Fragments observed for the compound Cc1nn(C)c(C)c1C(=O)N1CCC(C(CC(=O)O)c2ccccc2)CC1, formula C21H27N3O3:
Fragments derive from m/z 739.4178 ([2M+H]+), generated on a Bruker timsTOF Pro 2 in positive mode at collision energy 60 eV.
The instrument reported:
m/z (Th): 107.051 137.072 157.100 200.108 242.120 260.127 370.213
Abund: 7.6 47.3 8.5 3.5 4.1 8.4 100.0
CCS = 284.0
